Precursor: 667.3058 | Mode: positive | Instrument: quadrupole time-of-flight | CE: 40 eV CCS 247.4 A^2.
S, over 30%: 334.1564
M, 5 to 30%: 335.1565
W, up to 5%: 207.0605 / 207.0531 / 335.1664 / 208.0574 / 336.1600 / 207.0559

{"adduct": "[2M+H]+", "formula": "C17H20FN3O3", "precursor_ion": "C34H41F2N6O6+", "groups": "amide, urea, benzene ring, piperidine, aryl fluoride", "smiles": "O=C(c1cc(N2CCNC2=O)ccc1F)N1CCC2OCCC2C1"}
